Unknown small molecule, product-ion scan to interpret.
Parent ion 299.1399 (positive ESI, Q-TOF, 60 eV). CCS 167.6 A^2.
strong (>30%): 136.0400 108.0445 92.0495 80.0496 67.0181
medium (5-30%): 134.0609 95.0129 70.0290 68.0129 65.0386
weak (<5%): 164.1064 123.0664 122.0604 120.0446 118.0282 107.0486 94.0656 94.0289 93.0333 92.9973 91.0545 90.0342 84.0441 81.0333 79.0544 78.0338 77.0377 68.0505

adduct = [M+H]+
formula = C17H18N2O3
groups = amide; benzene ring; pyridine
name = 5-(2,6-dimethyl-3,4-dihydro-2H-1,4-benzoxazine-4-carbonyl)-2-methyl-1,4-dihydropyridin-4-one
smiles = Cc1ccc2c(c1)N(C(=O)c1c[nH]c(C)cc1=O)CC(C)O2
